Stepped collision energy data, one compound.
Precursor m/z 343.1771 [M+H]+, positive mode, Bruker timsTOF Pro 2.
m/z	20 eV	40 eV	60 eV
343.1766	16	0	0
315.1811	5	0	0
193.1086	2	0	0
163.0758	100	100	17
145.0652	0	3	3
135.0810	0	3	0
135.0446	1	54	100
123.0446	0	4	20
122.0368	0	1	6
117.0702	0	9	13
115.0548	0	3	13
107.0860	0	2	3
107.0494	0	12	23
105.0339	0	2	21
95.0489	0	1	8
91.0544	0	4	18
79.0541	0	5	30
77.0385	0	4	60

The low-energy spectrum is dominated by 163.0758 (C10H11O2+), the high-energy spectrum by 135.0446 (C8H7O2+).
{"formula": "C18H22N4O3", "smiles": "Cn1cc(N2CCN(Cc3cccc4c3OCCCO4)CC2=O)cn1"}
